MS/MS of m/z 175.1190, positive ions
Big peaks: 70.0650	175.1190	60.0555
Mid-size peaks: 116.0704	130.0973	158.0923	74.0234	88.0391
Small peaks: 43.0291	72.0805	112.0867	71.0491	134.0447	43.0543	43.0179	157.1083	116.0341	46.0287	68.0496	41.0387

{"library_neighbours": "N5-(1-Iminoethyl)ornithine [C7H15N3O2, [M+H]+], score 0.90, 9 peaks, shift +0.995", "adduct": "[M+H]+", "formula": "C6H14N4O2", "precursor_ion": "C6H15N4O2+", "fragments": "158.0923 C6H12N3O2+, 130.0973 C5H12N3O+, 116.0704 C5H10NO2+, 88.0391 C3H6NO2+, 74.0234 C2H4NO2+, 70.0650 C4H8N+, 60.0555 CH6N3+, 43.0291 CH3N2+", "neutral_losses": "H3N (ammonia) to 158.0923", "class": "Organic acids and derivatives > Carboxylic acids and derivatives > Amino acids, peptides, and analogues", "np_class": "Amino acids and Peptides > Small peptides > Aminoacids", "smiles": "NC(N)=NCCCC(N)C(=O)O", "name": "Arginine", "reported_from": "Caenorhabditis elegans, Streptomyces clavuligerus, among others", "instrument": "Orbitrap ID-X", "collision_energy": "merged NCE 20/30/60"}
